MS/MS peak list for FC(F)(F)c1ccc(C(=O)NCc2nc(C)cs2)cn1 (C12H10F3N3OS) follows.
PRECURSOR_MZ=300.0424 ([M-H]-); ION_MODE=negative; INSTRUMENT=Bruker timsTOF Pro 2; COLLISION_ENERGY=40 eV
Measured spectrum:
68.9967	95
76.0196	49
98.0077	642
146.0226	999
Collision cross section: 164.5
